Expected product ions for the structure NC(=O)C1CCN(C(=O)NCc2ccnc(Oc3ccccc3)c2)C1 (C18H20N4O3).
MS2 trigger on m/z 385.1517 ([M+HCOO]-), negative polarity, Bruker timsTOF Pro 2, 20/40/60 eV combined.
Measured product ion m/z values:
mass | Relative | label
:--- | :--- | :---
339.146 | 100 | C18H19N4O3-
225.067 | 94 | C13H9N2O2-
113.072 | 73 | C5H9N2O-
170.062 | 5 | C11H8NO-
242.094 | 4 | C13H12N3O2-
70.029 | 4 | C3H4NO-
CCS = 193.2
